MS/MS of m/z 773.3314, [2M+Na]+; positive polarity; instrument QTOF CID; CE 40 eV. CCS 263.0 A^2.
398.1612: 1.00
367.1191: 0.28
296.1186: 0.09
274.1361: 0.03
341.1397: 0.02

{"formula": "C18H22FN5O3", "precursor_ion": "C36H44F2N10NaO6+"}
